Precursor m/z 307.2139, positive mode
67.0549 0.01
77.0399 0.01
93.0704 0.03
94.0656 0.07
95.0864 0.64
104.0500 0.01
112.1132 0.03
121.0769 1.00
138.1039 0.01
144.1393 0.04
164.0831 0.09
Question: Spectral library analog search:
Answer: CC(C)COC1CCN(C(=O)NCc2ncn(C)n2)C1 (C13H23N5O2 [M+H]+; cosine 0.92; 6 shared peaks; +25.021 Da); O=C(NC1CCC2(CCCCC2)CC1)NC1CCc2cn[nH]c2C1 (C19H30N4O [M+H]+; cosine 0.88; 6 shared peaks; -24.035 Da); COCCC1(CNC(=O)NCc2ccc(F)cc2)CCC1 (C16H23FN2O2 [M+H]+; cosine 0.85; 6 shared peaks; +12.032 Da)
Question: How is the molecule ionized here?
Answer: [M+H]+
Question: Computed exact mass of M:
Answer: 306.2056
Question: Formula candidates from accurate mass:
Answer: C15H31ClN2O2 (-2.6 ppm), C16H26N4O2 (+3.4 ppm), C16H34OS2 (+5.0 ppm), C11H27ClN8 (+6.2 ppm), C15H30O6 (+7.8 ppm); 12 CHNOPSFCl formulas within 10 ppm
Question: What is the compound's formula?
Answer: C16H26N4O2
Question: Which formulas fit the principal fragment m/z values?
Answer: 164.0831 C8H10N3O+; 144.1393 C8H18NO+; 121.0769 C7H9N2+; 95.0864 C7H11+; 94.0656 C6H8N+
Question: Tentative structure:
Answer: c12cn[nH]c1CC(NC(=O)NC1CCC(COC)CC1)CC2
Question: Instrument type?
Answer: Bruker timsTOF Pro 2
Question: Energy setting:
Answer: 40 eV
Question: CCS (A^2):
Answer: 178.9
